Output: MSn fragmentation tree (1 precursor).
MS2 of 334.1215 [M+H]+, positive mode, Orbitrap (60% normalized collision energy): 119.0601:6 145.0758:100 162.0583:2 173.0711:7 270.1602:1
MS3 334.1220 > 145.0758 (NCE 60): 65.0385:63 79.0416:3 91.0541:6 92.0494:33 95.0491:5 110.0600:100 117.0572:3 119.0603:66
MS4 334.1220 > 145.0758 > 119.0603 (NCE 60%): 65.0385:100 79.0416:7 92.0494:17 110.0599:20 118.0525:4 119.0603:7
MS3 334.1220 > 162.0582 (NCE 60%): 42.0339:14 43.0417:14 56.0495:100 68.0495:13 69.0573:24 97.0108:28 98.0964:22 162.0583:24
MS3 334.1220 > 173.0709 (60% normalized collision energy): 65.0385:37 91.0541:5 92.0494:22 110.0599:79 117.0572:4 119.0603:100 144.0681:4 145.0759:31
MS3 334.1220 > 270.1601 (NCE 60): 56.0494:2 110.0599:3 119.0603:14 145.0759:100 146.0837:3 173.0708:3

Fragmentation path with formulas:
C16H20N3O3S+ -(C7H11NO3S)-> C9H9N2+ -(C2H2)-> C7H7N2+
C16H20N3O3S+ -(C10H8N2O)-> C6H12NO2S+
C16H20N3O3S+ -(C6H11NO2S)-> C10H9N2O+
C16H20N3O3S+ -(O2S)-> C16H20N3O+
1. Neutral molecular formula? C16H19N3O3S
2. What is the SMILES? Cc1cccn2cc(CC(=O)N3CC4CS(=O)(=O)CC4C3)nc12
